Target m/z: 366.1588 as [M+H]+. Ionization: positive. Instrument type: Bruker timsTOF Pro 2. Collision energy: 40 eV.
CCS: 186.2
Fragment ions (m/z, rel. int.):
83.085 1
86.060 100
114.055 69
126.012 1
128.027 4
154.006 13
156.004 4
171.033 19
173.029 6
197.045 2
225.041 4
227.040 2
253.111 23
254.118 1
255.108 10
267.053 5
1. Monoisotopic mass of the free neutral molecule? 365.1506
2. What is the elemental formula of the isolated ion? C18H25ClN3O3+
3. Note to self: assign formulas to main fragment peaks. 267.053 C12H12ClN2O3+, 253.111 C13H18ClN2O+, 225.041 C10H10ClN2O2+, 171.033 C7H8ClN2O+, 154.006 C7H5ClNO+, 128.027 C6H7ClN+, 114.055 C5H8NO2+, 86.060 C4H8NO+
4. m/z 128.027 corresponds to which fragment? C6H7ClN+
5. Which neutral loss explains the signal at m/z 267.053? C6H13N
6. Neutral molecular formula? C18H24ClN3O3
7. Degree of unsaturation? 8
8. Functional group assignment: amide; benzene ring; aryl chloride
9. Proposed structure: CC(=O)N(C)CC(=O)Nc1ccc(Cl)c(C(=O)NC2CCCCC2)c1
